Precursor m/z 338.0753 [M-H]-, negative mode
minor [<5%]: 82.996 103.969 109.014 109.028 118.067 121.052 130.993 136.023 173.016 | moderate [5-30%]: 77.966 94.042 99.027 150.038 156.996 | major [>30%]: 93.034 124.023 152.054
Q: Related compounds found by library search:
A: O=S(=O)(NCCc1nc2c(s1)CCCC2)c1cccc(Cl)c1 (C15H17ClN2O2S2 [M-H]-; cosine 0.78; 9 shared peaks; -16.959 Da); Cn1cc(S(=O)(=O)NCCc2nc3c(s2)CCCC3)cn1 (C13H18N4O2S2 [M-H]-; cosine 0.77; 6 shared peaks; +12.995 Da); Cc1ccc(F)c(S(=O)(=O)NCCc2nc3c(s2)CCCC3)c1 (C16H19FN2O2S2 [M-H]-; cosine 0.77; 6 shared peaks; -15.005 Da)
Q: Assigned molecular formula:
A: C13H17N5O2S2
Q: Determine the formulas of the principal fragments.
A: 156.996 C4H3N3O2S-; 152.054 C8H10NS-; 124.023 C6H6NS-
Q: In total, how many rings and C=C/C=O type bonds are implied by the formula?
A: 8
Q: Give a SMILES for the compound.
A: Nc1ncc(S(=O)(=O)NCCc2nc3c(s2)CCCC3)cn1
Q: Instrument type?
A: Bruker timsTOF Pro 2
Q: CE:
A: 60 eV
Q: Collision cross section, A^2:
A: 180.1
